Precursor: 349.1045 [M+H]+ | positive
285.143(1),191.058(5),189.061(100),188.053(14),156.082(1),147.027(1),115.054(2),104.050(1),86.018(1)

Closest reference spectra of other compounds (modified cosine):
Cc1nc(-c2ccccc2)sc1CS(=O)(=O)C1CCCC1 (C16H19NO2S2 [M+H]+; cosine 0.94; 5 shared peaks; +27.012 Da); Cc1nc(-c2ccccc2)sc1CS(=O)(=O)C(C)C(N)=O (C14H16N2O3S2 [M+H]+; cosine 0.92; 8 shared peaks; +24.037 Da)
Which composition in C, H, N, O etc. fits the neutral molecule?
C17H20N2O2S2
Fragment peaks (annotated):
189.061 C11H11NS+; 188.053 C11H10NS+
Which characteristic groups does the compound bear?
sulfone; nitrile; benzene ring; thiazole
Proposed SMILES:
Cc1nc(-c2ccccc2)sc1CS(=O)(=O)CCC(C)(C)C#N
Which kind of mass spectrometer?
Bruker timsTOF Pro 2
Collision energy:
40 eV
Collision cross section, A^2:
183.1
